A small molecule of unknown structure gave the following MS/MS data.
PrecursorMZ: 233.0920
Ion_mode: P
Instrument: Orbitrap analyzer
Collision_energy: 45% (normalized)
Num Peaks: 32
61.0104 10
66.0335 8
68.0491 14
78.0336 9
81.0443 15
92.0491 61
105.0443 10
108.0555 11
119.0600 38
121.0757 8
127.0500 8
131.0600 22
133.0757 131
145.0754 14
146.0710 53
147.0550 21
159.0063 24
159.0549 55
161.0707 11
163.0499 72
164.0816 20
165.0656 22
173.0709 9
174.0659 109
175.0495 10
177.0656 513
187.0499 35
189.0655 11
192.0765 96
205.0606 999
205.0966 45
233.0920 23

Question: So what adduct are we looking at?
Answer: [M+H]+
Question: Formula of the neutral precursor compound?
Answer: C12H12N2O3
Question: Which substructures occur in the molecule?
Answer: carboxylic acid, benzene ring
Question: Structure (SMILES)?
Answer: CCn1c(=O)c(C)nc2cc(C(=O)O)ccc21
